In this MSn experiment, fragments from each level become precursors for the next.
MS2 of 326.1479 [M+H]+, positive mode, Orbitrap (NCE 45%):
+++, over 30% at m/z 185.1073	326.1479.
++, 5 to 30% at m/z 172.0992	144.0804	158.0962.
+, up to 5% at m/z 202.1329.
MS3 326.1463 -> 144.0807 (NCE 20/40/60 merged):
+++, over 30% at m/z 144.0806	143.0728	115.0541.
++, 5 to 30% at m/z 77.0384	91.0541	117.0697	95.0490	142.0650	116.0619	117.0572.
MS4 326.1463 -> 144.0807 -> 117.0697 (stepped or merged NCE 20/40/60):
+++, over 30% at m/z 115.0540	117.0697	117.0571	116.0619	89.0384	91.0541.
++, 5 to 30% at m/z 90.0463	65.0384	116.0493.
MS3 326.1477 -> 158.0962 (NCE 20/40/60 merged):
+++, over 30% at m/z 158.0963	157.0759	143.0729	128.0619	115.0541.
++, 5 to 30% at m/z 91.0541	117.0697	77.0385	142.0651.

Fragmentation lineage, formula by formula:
C16H19F3N3O+ -(C6H9F3N2O)-> C10H10N+ -(CHN)-> C9H9+
C16H19F3N3O+ -(C5H7F3N2O)-> C11H12N+
{"formula": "C16H18F3N3O", "smiles": "Cn1nccc1-c1ccc(CCNC(=O)CCC(F)(F)F)cc1"}
